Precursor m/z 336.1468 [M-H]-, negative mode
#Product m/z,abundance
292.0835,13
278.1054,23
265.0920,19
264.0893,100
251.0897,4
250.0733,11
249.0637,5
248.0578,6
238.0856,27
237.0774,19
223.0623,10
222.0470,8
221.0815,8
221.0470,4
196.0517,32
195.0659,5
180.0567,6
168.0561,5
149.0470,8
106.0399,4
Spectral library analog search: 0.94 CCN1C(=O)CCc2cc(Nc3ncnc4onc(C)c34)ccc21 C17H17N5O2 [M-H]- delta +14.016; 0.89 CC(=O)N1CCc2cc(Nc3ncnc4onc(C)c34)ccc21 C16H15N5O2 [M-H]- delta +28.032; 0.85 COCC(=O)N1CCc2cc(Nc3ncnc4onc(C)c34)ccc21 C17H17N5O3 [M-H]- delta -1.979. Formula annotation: C18H19N5O2. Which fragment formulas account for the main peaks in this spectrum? 292.0835 C15H10N5O2-, 278.1054 C15H12N5O-, 264.0893 C14H10N5O-, 250.0733 C13H8N5O-, 237.0774 C13H9N4O-, 223.0623 C12H7N4O-, 221.0815 C13H9N4-, 149.0470 C6H5N4O-. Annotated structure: CCCN1C(=O)CCc2cc(Nc3ncnc4onc(C)c34)ccc21. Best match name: 6-({3-methyl-[1,2]oxazolo[5,4-d]pyrimidin-4-yl}amino)-1-propyl-1,2,3,4-tetrahydroquinolin-2-one. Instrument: Bruker timsTOF Pro 2. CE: 60 eV. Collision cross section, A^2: 186.6.
